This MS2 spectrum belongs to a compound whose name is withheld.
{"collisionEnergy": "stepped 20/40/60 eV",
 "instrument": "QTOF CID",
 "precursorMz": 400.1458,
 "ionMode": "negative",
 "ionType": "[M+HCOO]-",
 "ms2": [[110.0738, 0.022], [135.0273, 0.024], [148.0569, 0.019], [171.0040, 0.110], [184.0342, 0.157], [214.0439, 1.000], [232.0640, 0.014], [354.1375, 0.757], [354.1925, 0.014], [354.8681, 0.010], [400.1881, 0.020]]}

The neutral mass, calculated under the [M+HCOO]- assumption, is 400.1458 - 44.9982 = 355.1476 Da.
Got 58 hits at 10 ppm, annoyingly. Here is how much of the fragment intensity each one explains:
C18H21N5OS +2.6 ppm, 99%
C17H23ClFN3O2 +3.7 ppm, 99%
C15H19F2N5O3 +5.6 ppm, 99%
The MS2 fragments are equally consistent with C17H23ClFN3O2 and with C18H21N5OS; C17H23ClFN3O2 is the formula (+3.7 ppm, RDBE 7).
Top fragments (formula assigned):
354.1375 C17H22ClFN3O2-, loss of formic acid from the adduct (CH2O2)
214.0439 C10H10ClFNO-, loss of C8H14N2O3
184.0342 C9H8ClFN-, loss of C9H16N2O4
Fragment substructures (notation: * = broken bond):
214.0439 *N1CCOC(c2ccc(F)c(Cl)c2)C1
The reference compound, O=C(NCC1CCCNC1)N1CCOC(c2ccc(F)c(Cl)c2)C1, has the formula C17H23ClFN3O2.
